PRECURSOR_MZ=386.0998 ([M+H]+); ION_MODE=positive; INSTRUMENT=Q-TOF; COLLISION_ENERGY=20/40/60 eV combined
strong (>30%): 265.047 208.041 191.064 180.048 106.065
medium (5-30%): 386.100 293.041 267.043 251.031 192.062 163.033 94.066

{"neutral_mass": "385.0919", "precursor_ion": "C19H20N3O2S2+", "formula": "C19H19N3O2S2", "groups": "amide, thioether, benzene ring, thiophene, pyrimidine", "smiles": "O=C(CSCc1nc2sc3c(c2c(=O)[nH]1)CCCC3)Nc1ccccc1"}
